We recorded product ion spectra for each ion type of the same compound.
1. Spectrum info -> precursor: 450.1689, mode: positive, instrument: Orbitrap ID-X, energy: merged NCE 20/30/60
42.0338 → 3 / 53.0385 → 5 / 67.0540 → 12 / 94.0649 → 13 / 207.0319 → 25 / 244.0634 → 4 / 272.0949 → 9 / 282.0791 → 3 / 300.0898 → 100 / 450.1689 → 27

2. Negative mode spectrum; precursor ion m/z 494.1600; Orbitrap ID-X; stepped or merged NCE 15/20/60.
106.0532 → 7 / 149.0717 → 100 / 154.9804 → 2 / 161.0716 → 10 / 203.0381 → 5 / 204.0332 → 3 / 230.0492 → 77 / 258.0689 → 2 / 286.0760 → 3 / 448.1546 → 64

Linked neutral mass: 449.1616 from 450.1689 as [M+H]+, 449.1618 from 494.1600 as [M+HCOO]-
Question: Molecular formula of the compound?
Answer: C24H24ClN5O2
Question: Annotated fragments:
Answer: from the [M+H]+ precursor, 300.0898 C16H15ClN3O+, 272.0949 C15H15ClN3+, 94.0649 C6H8N+, 67.0540 C5H7+, 53.0385 C4H5+
Question: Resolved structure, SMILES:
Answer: CC(=O)Nc1ccc(NC(=O)C2CCCN(c3ccc(-c4ccc(Cl)cc4)nn3)C2)cc1
